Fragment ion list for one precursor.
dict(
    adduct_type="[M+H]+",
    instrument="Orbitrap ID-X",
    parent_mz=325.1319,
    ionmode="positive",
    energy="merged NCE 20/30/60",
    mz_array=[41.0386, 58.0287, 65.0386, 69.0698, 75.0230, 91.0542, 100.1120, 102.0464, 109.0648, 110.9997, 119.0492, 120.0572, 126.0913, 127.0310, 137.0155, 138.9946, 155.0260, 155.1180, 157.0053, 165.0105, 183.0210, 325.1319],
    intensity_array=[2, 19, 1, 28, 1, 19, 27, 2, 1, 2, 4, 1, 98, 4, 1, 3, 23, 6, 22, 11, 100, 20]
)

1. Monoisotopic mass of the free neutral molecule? 324.1241
2. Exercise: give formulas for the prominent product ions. 183.0210 C9H8ClO2+; 155.0260 C8H8ClO+; 126.0913 C7H12NO+; 100.1120 C6H14N+; 69.0698 C5H9+
3. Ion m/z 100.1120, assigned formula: C6H14N+
4. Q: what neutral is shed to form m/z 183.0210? C7H14N2O
5. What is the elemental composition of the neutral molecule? C16H21ClN2O3
6. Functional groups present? urea; benzene ring; aryl chloride
7. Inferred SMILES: c1c(CNC(=O)N(C)C2CCCC2)cc(Cl)c2c1OCCO2
